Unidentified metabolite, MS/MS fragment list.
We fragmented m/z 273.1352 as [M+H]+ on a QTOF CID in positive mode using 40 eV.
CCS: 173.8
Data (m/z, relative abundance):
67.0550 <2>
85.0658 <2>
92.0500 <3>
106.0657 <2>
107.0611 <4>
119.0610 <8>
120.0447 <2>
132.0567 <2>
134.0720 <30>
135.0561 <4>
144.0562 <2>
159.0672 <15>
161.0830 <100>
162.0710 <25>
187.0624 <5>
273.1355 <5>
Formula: C14H16N4O2
Smiles: O=C(Nc1ccc(-c2nnc[nH]2)cc1)C1CCOCC1
